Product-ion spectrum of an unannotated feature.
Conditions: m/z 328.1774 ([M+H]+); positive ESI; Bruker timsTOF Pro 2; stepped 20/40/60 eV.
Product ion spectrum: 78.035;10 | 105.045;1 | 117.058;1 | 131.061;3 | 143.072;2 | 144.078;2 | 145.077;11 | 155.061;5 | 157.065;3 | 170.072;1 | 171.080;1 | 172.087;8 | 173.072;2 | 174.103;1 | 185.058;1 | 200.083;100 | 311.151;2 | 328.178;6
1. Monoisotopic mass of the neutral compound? 327.1695
2. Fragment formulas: 200.083 C11H10N3O+, 172.087 C10H10N3+, 78.035 C5H4N+
3. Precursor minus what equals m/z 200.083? C6H12N2O
4. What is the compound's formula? C17H21N5O2
5. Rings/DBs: 10
6. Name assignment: 1-[5-ethyl-1-(pyridin-2-yl)-1H-pyrazole-4-carbonyl]piperidine-3-carboxamide
7. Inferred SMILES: CCc1c(C(=O)N2CCCC(C(N)=O)C2)cnn1-c1ccccn1
